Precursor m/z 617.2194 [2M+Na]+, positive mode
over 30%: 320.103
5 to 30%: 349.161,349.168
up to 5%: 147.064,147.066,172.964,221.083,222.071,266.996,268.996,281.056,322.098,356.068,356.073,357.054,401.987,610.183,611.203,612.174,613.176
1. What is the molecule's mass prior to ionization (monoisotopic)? 297.1147
2. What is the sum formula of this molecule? C13H19N3O3S
3. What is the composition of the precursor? C26H38N6NaO6S2+
4. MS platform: Bruker timsTOF Pro 2
5. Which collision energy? 20/40/60 eV combined
6. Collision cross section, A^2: 221.3
